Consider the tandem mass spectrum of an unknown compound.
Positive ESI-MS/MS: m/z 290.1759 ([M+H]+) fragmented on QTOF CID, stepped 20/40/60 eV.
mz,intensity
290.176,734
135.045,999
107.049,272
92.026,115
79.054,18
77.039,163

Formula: C17H23NO3
Name: 1-(3-methoxybenzoyl)-4-(oxolan-3-yl)piperidine
Smiles: C1CC(C2CCOC2)CCN1C(=O)c1cccc(OC)c1
